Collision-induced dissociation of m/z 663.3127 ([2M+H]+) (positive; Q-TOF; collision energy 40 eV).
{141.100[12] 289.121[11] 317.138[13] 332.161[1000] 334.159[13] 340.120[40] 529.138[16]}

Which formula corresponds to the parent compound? C17H21N3O4
Formula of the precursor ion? C34H43N6O8+
Propose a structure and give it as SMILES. COc1cc(C#N)ccc1OCC(=O)N1CCN2CCOCC2C1
